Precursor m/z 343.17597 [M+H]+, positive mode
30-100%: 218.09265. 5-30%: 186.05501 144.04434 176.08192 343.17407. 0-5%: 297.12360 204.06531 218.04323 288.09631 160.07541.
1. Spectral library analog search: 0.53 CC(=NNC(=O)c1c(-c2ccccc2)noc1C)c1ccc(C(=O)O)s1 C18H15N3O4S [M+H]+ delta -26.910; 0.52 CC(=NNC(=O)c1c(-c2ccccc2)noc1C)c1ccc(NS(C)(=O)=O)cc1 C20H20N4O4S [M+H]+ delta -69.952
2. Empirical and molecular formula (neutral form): C18H22N4O3
3. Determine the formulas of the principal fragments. 218.09265 C11H12N3O2+; 186.05501 C11H8NO2+; 176.08192 C9H10N3O+; 144.04434 C9H6NO+
4. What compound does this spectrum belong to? N-cyclohexyl-2-[(5-methyl-3-phenylisoxazol-4-yl)carbonyl]hydrazinecarboxamide
5. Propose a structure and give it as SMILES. Cc1onc(-c2ccccc2)c1C(=O)NNC(=O)NC1CCCCC1
6. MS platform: Orbitrap ID-X
7. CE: NCE 20%
